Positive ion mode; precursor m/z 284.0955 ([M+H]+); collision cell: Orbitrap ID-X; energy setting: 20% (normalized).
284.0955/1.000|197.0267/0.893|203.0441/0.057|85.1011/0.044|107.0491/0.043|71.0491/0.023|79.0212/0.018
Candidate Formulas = C13H17NO4S (+1.4 ppm), C16H14ClN3 (+2.1 ppm), C15H19Cl2N (-4.3 ppm); 13 CHNOPSFCl formulas within 5 ppm
Formula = C13H17NO4S
Precursor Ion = C13H18NO4S+
Fragments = 197.0267 C9H9O3S+
Smiles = Cc1ccc(C(=O)NC2CCOC2)cc1S(C)(=O)=O
